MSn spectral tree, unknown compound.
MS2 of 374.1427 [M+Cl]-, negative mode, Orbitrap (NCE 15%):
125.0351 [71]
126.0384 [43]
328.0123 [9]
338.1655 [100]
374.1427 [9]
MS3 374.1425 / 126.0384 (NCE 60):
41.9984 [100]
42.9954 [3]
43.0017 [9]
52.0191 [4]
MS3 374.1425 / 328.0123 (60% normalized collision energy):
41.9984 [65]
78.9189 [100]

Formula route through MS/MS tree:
C15H25ClN5O2S-, minus C9H17ClN4O2 gives C6H8NS-
- Deduce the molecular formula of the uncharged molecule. C15H25N5O2S
- In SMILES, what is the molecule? C1(C2CC2)CN(S(=O)(=O)N2CCCCC2)CC1c1n[nH]c(C)n1
